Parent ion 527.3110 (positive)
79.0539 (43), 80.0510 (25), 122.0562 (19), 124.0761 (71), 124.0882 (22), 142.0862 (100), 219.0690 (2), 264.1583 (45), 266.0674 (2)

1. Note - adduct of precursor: [2M+H]+
2. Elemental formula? C15H21NO3
3. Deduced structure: O=C(O)C1CC2CCC1N2C(=O)CC1=CCCCC1
4. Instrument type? Bruker timsTOF Pro 2
5. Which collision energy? 60 eV
6. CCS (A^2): 222.5
